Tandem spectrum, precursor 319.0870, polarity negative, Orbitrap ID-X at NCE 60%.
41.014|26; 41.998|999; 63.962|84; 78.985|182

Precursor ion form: [M-H]-
Mass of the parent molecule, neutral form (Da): 320.0943
Formula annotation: C14H16N4O3S
What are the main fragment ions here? 78.985 CH3O2S-, 63.962 O2S-, 41.998 CNO-
Sum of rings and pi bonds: 9
How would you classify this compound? Substituted pyrroles
Structure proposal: Cc1cc(-n2cccc2)c(S(C)(=O)=O)cc1C(=O)N=C(N)N
Proper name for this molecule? Eniporide
